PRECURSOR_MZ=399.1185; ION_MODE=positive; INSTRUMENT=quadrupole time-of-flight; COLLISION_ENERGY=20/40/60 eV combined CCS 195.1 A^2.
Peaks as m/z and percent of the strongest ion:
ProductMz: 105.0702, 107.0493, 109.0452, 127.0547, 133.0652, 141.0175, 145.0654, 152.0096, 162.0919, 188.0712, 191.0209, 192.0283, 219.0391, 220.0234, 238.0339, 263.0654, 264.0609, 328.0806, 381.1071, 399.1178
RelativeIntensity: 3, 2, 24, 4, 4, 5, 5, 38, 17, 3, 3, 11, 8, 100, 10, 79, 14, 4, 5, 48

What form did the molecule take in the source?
[M+H]+
What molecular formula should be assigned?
C21H19FN2O3S
Groups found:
amide; phenol; benzene ring; morpholine; thiazole; aryl fluoride
Proposed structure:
O=C(c1csc(Cc2ccccc2F)n1)N1CCOC(c2cccc(O)c2)C1
